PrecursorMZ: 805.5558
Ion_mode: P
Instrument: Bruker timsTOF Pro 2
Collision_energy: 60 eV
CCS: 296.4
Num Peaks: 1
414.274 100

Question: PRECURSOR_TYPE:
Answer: [2M+Na]+
Question: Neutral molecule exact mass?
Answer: 391.2835
Question: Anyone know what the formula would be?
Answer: C22H37N3O3
Question: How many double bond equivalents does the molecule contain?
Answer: 6
